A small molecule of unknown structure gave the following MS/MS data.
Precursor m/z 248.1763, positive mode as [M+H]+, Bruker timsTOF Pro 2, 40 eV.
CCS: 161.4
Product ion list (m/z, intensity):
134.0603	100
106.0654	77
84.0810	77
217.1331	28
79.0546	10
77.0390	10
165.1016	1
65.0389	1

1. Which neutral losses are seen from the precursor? CH5N (methylamine) to 217.1331
2. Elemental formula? C14H21N3O
3. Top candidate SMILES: CNCC1CCCN1C(=O)Cc1ccc(C)nc1
